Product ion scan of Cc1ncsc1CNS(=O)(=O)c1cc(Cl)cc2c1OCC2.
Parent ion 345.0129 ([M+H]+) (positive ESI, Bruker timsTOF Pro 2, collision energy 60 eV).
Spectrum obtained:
#Product m/z	I(rel)	label
100.0216	1.00	C4H6NS+
127.0328	0.94	C5H7N2S+
125.0156	0.50	C7H6Cl+
99.0140	0.36	C4H5NS+
112.0218	0.35	C5H6NS+
113.0170	0.22	C4H5N2S+
128.0402	0.20	C5H8N2S+
95.0606	0.16
73.0107	0.16
153.0106	0.12	C8H6ClO+
113.0293	0.12	C5H7NS+
72.0035	0.12
85.0108	0.11
86.0067	0.10	C3H4NS+
89.0388	0.10	C7H5+
70.9955	0.08
67.0424	0.07
90.0460	0.06	C7H6+
118.0419	0.05
68.0506	0.04
Collision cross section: 178.3
